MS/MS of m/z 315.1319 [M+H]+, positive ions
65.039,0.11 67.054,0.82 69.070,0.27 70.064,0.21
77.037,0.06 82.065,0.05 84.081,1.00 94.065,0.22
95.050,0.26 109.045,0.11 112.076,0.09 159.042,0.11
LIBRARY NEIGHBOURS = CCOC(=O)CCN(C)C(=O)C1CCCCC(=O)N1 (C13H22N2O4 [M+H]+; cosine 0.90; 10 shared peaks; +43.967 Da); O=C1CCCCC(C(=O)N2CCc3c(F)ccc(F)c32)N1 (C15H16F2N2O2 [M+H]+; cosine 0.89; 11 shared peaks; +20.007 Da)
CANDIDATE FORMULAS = C15H17F3N2O2 (+1.3 ppm), C18H19FN2S (-2.1 ppm), C13H22F3O3P (-4.0 ppm), C12H18N4O6 (+6.3 ppm), C17H18N2O4 (-6.5 ppm); 47 CHNOPSFCl formulas within 10 ppm
FORMULA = C15H17F3N2O2
SMILES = Cc1c(NC(=O)C2CCCCC(=O)N2)cccc1C(F)(F)F
INSTRUMENT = Bruker timsTOF Pro 2
COLLISION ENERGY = 60 eV
CCS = 169.6
